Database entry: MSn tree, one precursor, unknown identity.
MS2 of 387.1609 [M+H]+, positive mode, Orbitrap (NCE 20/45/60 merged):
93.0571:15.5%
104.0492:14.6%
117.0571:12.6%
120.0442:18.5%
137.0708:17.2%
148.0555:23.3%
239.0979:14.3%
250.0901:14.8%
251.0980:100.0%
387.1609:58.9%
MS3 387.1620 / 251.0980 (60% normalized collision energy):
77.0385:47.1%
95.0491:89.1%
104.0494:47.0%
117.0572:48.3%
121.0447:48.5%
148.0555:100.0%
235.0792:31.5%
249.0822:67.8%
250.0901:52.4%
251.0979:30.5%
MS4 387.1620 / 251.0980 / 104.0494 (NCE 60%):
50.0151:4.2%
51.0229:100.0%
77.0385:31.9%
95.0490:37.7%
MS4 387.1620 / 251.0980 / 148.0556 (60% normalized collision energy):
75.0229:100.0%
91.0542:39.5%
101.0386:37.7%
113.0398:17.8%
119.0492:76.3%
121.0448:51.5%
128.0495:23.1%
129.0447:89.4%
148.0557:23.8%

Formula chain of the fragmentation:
C23H20FN4O+, minus C7H8N2O gives C16H12FN2+, minus C9H6FN gives C7H6N+
1. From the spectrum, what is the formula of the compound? C23H19FN4O
2. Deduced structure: O=C(Cc1cccnc1)NCc1cn(-c2ccccc2)nc1-c1ccc(F)cc1
